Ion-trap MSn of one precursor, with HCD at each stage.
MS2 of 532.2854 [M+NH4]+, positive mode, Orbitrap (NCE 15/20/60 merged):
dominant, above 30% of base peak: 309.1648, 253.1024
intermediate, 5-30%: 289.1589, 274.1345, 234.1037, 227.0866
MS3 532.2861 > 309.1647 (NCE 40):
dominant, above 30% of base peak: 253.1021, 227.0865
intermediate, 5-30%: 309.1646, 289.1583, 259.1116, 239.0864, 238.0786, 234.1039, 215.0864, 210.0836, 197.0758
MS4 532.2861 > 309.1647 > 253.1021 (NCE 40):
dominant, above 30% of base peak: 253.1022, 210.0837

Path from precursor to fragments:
C33H39FNO4+ -(C12H17NO3)-> C21H22FO+ -(C4H8)-> C17H14FO+
Formula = C33H35FO4
Smiles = c1cc(F)c(-c2ccc(COc3cccc(C(CC(=O)O)C4CC4)c3)cc2C2=CCCC2(C)C)cc1OC
